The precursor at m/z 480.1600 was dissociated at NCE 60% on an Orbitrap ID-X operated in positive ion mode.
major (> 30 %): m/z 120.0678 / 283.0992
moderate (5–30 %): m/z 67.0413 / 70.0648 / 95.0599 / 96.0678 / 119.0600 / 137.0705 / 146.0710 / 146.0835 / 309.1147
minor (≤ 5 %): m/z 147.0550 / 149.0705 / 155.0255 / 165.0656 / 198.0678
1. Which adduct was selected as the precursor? [M+H]+
2. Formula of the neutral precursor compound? C25H23ClFN5O2
3. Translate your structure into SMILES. Fc1cccc(-c2noc(-c3ccc(N4CCN(CCOc5ccc(Cl)cc5)CC4)nc3)n2)c1
